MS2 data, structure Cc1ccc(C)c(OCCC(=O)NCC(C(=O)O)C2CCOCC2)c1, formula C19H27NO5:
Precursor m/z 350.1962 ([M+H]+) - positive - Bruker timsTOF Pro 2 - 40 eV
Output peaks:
(177.092,0.432) (157.087,0.052) (151.076,0.192) (139.076,0.164) (135.081,0.699) (127.076,0.106) (112.076,0.065) (111.081,0.050) (105.070,0.258) (97.065,0.086) (95.049,1.000) (93.070,0.083) (91.054,0.046) (83.049,0.092) (77.039,0.052) (67.054,0.080)
